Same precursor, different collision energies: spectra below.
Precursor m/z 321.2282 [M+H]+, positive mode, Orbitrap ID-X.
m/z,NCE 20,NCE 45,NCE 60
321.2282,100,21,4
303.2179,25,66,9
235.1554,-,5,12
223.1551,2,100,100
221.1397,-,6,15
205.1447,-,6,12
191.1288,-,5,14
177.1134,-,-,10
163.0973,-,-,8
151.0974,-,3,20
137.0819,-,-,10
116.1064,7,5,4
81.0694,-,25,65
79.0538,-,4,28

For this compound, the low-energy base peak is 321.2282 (C17H29N4O2+) and the high-energy base peak is 223.1551 (C11H19N4O+).
formula: C17H28N4O2
smiles: CN(CC1(O)CCCC1)c1cc(N2CCCC(CO)C2)ncn1
